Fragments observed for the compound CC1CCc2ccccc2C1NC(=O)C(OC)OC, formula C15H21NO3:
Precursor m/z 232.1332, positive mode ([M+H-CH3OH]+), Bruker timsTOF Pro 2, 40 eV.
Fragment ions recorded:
Tall, over 30% | 128.062 [C10H8+]	143.086 [C11H11+]
Medium, 5 to 30% | 127.055 [C10H7+]	130.066 [C9H8N+]	131.085 [C10H11+]	160.112 [C11H14N+]
Short, up to 5% | 91.055 [C7H7+]	115.055 [C9H7+]
